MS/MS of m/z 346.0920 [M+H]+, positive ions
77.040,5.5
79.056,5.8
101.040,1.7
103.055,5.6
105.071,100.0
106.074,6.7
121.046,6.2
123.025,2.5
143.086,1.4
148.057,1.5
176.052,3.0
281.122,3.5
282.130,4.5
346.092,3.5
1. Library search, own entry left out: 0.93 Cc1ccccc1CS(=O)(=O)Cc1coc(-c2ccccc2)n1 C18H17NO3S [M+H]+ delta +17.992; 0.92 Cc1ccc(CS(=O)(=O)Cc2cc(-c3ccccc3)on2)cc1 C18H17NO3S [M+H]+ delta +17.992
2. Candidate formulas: C11H16FN7OS2 (+1.6 ppm), C12H18F3NO5S (-3.1 ppm), C18H16FNO3S (+3.6 ppm), C10H12FN7O6 (+4.1 ppm); 84 CHNOPSFCl formulas within 10 ppm
3. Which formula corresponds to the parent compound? C18H16FNO3S
4. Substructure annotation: sulfone; benzene ring; aryl fluoride
5. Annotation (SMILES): Cc1ccc(CS(=O)(=O)Cc2coc(-c3ccc(F)cc3)n2)cc1
6. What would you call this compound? 2-(4-fluorophenyl)-4-{[(4-methylphenyl)methanesulfonyl]methyl}-1,3-oxazole
7. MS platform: Bruker timsTOF Pro 2
8. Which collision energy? 20/40/60 eV combined
9. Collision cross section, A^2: 174.6
